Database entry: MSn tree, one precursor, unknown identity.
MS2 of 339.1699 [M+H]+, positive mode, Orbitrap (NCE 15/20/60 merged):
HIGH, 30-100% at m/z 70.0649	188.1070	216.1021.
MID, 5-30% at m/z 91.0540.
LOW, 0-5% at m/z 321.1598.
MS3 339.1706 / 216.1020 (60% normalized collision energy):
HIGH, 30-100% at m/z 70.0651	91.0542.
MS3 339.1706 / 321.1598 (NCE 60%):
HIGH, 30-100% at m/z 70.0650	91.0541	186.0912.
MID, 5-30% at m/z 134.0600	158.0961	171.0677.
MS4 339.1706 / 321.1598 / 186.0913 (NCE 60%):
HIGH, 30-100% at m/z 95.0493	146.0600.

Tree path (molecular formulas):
C20H23N2O3+, minus C7H9NO gives C13H14NO2+
C20H23N2O3+, minus H2O gives C20H21N2O2+, minus C8H9NO gives C12H12NO+
Formula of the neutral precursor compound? C20H22N2O3. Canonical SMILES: C(=O)(Nc1ccc(C)cc1O)C1CCCN1C(=O)Cc1ccccc1.
